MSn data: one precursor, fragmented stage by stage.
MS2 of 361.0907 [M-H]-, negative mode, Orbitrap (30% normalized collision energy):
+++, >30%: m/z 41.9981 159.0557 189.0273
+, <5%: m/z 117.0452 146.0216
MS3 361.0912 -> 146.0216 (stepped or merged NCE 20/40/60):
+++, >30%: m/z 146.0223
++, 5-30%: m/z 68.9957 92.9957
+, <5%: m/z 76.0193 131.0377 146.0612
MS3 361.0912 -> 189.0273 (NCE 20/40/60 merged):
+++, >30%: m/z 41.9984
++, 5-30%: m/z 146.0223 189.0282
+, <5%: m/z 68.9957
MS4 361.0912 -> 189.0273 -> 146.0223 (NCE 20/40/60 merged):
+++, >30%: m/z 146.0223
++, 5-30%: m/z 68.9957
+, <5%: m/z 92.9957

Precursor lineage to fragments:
C17H12F3N4O2- -(C11H9N3O2)-> C6H3F3N-
{"formula": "C17H13F3N4O2", "smiles": "C(Cc1nnc(-c2ccccc2)o1)NC(=O)c1ccnc(C(F)(F)F)c1"}
